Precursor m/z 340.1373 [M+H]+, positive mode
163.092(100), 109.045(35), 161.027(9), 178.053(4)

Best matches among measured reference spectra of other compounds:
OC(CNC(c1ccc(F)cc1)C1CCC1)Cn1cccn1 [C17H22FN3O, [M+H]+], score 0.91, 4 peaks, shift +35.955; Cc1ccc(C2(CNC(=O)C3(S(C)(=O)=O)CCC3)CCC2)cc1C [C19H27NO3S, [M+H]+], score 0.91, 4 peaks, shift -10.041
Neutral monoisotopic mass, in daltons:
339.1304
Candidate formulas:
C15H24F3NS2 (-0.6 ppm), C17H22FNO3S (-1.2 ppm), C9H18F5N5O3 (-8.7 ppm), C17H23Cl2N3 (+9.2 ppm); 52 CHNOPSFCl formulas within 10 ppm
What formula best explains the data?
C17H22FNO3S
Diagnostic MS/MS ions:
109.045 = fluorobenzyl
What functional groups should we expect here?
amide, sulfone, benzene ring, aryl fluoride
Annotated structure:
O=C(CC1CCS(=O)(=O)C1)NC(c1ccc(F)cc1)C1CCC1
Instrument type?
Bruker timsTOF Pro 2
CE:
20 eV
Collision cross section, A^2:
180.5
